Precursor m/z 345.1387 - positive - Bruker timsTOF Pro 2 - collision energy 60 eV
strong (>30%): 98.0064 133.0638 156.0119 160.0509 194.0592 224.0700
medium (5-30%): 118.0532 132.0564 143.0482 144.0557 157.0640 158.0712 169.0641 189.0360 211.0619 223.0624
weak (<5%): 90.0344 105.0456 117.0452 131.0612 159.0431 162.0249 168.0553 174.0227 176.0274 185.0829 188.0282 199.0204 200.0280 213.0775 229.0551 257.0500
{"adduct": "[M+H]+", "candidate_formulas": "C17H20N4O2S (+2.1 ppm), C14H24ClF3N2S (+3.9 ppm), C10H23ClFN6O2P (+6.3 ppm), C13H26ClFN2O3S (-6.5 ppm); 74 CHNOPSFCl formulas within 10 ppm", "formula": "C17H20N4O2S", "fragments": "160.0509 C8H6N3O+; 156.0119 C6H6NO2S+; 98.0064 C4H4NS+", "smiles": "CC(C)(C)n1c(NC(=O)c2csc(COC)n2)nc2ccccc21"}
